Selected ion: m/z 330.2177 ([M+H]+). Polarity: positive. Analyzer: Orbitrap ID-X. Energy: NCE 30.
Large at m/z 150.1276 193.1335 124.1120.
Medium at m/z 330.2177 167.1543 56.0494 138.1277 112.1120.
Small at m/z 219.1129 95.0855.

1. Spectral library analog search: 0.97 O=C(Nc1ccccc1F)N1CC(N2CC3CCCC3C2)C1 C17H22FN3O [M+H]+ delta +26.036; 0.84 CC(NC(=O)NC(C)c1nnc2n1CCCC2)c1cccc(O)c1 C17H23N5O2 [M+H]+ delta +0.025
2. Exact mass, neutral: 329.2103
3. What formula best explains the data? C19H27N3O2
4. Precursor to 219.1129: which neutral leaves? C7H13N
5. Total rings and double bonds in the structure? 8
6. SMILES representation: CCOc1ccc(NC(=O)N2CC(N3CC4CCCC4C3)C2)cc1
